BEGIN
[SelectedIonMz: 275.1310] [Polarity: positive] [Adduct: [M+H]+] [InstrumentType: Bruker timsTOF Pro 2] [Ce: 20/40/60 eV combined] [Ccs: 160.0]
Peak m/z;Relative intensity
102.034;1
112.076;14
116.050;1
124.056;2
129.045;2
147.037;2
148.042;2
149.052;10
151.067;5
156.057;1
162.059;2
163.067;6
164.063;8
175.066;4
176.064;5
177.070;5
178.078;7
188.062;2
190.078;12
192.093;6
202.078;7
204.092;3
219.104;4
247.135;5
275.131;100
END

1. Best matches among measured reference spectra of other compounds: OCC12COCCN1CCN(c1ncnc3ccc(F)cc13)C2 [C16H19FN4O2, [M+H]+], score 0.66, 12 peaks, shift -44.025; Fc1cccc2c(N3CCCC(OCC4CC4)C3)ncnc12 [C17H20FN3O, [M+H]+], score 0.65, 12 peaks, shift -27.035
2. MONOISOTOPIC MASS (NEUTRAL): 274.1230
3. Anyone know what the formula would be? C14H15FN4O
4. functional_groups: lactam, benzene ring, piperazine, pyrimidine, aryl fluoride
5. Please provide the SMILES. C1CN(c2ncnc3c(F)cccc23)C(C)C(=O)N1C
6. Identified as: 4-(8-fluoroquinazolin-4-yl)-1,3-dimethylpiperazin-2-one
